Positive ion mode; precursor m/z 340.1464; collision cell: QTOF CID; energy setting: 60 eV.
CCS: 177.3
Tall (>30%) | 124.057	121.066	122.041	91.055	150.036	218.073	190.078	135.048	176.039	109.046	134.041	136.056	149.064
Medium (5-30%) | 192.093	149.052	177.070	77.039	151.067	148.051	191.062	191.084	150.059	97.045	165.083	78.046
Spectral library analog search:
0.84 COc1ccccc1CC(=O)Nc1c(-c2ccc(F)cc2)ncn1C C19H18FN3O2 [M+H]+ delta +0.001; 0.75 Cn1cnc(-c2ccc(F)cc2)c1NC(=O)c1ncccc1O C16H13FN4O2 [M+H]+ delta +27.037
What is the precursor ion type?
[M+H]+
Which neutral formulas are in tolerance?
C10H20F2N7O2P (+2.1 ppm), C11H25N5O3S2 (-2.2 ppm), C19H18FN3O2 (+2.4 ppm), C13H20F3N3O4 (-4.3 ppm), C10H21F4N3O5 (-7.7 ppm); 51 CHNOPSFCl formulas within 10 ppm
Molecular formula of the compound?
C19H18FN3O2
What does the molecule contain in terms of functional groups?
amide; methoxy; benzene ring; imidazole; aryl fluoride
Structure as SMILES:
COc1cccc(CC(=O)Nc2c(-c3ccc(F)cc3)ncn2C)c1
